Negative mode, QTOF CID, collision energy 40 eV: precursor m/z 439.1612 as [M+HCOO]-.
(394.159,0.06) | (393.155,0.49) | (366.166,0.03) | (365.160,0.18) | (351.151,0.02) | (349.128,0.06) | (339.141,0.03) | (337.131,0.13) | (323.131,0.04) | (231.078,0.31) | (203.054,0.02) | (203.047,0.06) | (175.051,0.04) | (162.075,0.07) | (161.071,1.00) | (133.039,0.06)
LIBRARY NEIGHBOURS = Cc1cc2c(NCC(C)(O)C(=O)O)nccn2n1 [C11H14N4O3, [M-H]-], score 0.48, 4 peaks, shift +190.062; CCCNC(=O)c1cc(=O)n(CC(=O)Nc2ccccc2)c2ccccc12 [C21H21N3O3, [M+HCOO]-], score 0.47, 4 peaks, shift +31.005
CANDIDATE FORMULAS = C10H24F2N6O8 (+1.6 ppm), C21H22N4O4 (-2.8 ppm), C14H27N4O7P (+3.2 ppm), C15H26F4O7 (+3.9 ppm), C17H30O8S (-8.0 ppm); 122 CHNOPSFCl formulas within 10 ppm
FORMULA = C21H22N4O4
PRECURSOR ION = C22H23N4O6-
NEUTRAL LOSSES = CH2O2 (formic acid from the adduct) to 393.155
RDBE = 13
SMILES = CCn1c(=O)n(CCC(=O)Nc2ccc3c(c2)NC(=O)C(C)O3)c2ccccc21
